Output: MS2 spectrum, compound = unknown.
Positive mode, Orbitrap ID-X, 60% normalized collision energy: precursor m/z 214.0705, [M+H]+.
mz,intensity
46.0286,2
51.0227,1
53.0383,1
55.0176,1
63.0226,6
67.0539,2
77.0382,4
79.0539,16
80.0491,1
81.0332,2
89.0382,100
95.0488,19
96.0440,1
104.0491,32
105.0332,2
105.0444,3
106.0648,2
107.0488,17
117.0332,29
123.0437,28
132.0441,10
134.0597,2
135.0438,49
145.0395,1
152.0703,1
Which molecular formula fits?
C9H11NO5
Substructures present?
carboxylic acid; phenol; alcohol; primary amine; benzene ring
What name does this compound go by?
droxidopa
Canonical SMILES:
NC(C(=O)O)C(O)c1ccc(O)c(O)c1
